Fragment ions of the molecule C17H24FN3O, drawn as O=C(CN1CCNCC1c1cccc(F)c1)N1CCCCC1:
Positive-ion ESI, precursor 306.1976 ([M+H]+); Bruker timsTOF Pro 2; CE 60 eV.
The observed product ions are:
strong (>30%): 109.0458 115.0550 127.0552 135.0487 135.0612 146.0533 147.0613 148.0577
Collision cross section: 169.7
